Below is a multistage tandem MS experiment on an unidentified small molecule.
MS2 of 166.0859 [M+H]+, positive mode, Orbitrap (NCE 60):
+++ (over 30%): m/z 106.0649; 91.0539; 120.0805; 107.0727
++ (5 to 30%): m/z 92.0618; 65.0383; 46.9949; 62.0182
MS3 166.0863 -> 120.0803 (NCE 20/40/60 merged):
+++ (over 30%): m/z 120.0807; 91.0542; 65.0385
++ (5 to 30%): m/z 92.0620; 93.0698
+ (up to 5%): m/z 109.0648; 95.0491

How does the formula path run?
C9H12NO2+ -(CH2O2)-> C8H10N+
What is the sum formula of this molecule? C9H11NO2
Predicted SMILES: Cc1ccc(NCC(=O)O)cc1
Proper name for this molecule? p-Tolylamino-acetic acid
